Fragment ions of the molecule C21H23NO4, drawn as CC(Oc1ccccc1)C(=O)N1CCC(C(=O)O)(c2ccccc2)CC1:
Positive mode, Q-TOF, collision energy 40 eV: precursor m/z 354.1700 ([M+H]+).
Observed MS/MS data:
77.0390	25% (C6H5+)
93.0702	23% (C7H9+)
121.0653	87% (C8H9O+)
143.0859	14% (C11H11+)
158.0970	63% (C11H12N+)
160.1125	33% (C11H14N+)
187.0997	100% (C12H13NO+)
204.1021	26% (C12H14NO2+)
206.1172	10% (C12H16NO2+)
232.1331	45% (C14H18NO2+)
